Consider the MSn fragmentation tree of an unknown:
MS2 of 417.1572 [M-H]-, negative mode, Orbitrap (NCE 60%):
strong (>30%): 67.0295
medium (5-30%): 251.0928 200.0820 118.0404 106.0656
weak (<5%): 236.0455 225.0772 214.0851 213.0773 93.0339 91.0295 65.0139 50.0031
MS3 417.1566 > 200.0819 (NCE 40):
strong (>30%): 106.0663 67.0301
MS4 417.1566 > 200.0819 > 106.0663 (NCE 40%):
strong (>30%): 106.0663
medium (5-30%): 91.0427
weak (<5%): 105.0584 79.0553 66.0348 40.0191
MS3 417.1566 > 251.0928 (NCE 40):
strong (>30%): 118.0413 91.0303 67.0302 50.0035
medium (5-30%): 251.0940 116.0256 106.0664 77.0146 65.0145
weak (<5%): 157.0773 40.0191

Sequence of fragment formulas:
C23H21N4O4- -(C12H11NO3)-> C11H10N3O- -(C4H2N2O)-> C7H8N-
C23H21N4O4- -(C9H10O3)-> C14H11N4O-
- Proposed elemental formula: C23H22N4O4
- Inferred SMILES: CCOc1ccccc1C1C=C(C(=O)O)Nc2c(C(=O)Nc3cccc(C)c3)cnn21
